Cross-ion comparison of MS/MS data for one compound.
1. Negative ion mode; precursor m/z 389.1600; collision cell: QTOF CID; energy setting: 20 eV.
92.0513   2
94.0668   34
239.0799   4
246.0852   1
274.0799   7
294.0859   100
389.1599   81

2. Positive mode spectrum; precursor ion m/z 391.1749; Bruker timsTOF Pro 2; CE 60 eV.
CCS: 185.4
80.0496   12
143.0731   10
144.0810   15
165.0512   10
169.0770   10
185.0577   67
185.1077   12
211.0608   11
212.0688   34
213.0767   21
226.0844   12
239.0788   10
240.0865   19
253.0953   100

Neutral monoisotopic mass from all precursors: 390.1673 from 389.1600 as [M-H]-, 390.1676 from 391.1749 as [M+H]+.
- Which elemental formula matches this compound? C20H21F3N4O
- Which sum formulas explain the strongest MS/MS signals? from the [M+H]+ precursor, 253.0953 C13H12F3N2+; 240.0865 C12H11F3N2+; 239.0788 C12H10F3N2+; 185.1077 C12H13N2+; 80.0496 C5H6N+
- Give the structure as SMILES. C(=O)(NCc1ccc(-n2nc(C)cc2C)cc1C(F)(F)F)C1(C#N)CCCC1
